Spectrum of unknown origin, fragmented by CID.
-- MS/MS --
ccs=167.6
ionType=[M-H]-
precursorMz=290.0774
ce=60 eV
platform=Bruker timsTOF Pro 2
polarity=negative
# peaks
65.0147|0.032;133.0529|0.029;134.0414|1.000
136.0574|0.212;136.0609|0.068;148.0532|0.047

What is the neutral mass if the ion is [M-H]-? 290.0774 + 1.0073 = 291.0847 Da.
41 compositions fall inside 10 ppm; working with C14H14FN3OS (+1.8 ppm; RDBE 9).
Proposed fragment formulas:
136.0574 C8H7FN-, loss of C6H6N2OS
134.0414 C8H5FN-, loss of C6H8N2OS
The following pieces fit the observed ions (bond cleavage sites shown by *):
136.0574 *N1CCc2c(F)cccc21
134.0414 *N1CCc2c(F)cccc21
Verdict: CCNc1nc(C(=O)N2CCc3c(F)cccc32)cs1 (formula C14H14FN3OS).
